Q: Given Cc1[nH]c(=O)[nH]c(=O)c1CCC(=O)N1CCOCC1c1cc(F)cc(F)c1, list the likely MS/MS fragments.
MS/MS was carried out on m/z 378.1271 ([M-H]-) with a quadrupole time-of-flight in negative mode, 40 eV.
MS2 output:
peak 378.1276 21
peak 192.0628 9
peak 179.0463 10
peak 168.0629 76
peak 153.0152 56
peak 137.0356 21
peak 127.0362 47
peak 125.0352 100
CCS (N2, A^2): 185.2
